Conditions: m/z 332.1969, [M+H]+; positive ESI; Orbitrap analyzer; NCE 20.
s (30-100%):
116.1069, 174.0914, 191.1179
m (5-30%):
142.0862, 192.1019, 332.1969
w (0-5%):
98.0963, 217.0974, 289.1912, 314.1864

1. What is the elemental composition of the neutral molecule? C18H25N3O3
2. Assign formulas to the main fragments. 191.1179 C11H15N2O+, 174.0914 C11H12NO+, 116.1069 C6H14NO+
3. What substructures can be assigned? lactam, alcohol, urea, benzene ring, piperidine
4. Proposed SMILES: C1CCN(c2cccc(CNC(=O)N3CCCC(CO)C3)c2)C1=O
